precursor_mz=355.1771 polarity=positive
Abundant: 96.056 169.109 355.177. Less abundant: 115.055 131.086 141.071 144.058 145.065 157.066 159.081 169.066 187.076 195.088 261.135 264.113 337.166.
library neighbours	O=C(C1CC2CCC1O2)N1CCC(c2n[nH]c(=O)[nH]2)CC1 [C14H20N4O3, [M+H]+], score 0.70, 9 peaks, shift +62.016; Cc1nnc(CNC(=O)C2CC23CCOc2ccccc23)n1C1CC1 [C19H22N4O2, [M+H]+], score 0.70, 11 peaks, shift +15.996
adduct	[M+H]+
formula	C19H22N4O3
precursor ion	C19H23N4O3+
fragments	337.166 C19H21N4O2+; 169.109 C7H13N4O+; 96.056 C4H6N3+
neutral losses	H2O (water) to 337.166
smiles	CN(C)C(=O)Cn1ccc(NC(=O)C2CC23CCOc2ccccc23)n1
instrument	Bruker timsTOF Pro 2
collision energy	stepped 20/40/60 eV
ccs	184.4
